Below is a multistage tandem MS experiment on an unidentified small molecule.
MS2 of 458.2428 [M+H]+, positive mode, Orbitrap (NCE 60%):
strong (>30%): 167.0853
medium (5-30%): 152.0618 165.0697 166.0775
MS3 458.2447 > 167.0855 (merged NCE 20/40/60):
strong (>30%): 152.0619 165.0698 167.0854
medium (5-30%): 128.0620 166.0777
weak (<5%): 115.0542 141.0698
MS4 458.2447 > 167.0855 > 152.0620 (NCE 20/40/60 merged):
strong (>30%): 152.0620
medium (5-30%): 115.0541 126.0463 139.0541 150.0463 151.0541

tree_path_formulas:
C28H32N3O3+ -(C15H21N3O3)-> C13H11+ -(CH3)-> C12H8+
Question: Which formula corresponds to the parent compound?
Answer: C28H31N3O3
Question: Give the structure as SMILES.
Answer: COC(=O)C(Cc1ccccc1)NC(=O)N1CCN(C(c2ccccc2)c2ccccc2)CC1
